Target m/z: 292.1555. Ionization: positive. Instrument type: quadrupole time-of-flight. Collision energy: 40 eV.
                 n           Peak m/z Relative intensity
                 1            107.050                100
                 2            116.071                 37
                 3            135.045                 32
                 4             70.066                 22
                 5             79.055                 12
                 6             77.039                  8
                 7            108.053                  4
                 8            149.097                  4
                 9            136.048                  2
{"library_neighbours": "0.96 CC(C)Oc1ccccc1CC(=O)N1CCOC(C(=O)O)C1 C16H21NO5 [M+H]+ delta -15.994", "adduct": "[M+H]+", "formula": "C16H21NO4", "fragments": "135.045 C8H7O2+; 116.071 C5H10NO2+; 107.050 C7H7O+; 79.055 C6H7+; 70.066 C4H8N+", "diagnostic_ions": "77.039 = phenyl, 70.066 = pyrrolinium (proline/pyrrolidine immonium)", "smiles": "CC(C)Oc1ccccc1CC(=O)N1CCCC1C(=O)O"}
